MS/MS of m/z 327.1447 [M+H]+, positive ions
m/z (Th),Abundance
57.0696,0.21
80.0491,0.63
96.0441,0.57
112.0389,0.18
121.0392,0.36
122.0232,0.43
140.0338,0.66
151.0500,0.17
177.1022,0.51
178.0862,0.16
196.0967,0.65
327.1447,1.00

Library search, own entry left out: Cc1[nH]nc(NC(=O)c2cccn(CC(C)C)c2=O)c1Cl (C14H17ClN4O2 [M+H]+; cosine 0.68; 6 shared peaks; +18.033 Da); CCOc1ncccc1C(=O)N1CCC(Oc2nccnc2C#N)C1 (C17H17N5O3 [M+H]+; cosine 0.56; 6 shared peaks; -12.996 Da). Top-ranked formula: C17H18N4O3. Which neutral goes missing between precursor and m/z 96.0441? C12H13N3O2. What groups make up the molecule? pyridine. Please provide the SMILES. CC(C)Cn1cccc(-c2nc(Cn3ccccc3=O)no2)c1=O. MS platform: Orbitrap ID-X. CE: stepped or merged NCE 15/20/30/60.
